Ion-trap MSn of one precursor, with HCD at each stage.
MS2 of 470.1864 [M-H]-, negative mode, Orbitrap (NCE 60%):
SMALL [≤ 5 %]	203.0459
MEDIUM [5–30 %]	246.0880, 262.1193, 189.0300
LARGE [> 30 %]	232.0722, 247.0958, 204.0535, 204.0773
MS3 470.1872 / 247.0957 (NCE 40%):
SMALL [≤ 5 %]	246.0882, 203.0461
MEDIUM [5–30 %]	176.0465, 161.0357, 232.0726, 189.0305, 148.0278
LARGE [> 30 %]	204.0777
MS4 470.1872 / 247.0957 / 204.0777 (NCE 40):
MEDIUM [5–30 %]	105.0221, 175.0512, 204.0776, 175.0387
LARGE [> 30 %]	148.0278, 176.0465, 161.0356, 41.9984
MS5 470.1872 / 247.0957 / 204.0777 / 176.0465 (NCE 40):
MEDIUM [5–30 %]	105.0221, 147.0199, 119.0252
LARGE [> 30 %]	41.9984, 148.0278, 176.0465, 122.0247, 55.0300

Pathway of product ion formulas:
C23H28N5O4S-, minus C11H15N2OS gives C12H13N3O3-, minus C2H3O gives C10H10N3O2-, minus C2H4 gives C8H6N3O2-
Elemental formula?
C23H29N5O4S
Annotated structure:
CCN(Cc1nc2cc(OC)c(OC)cc2c(=O)[nH]1)C(=O)NCCN1CCc2sccc2C1
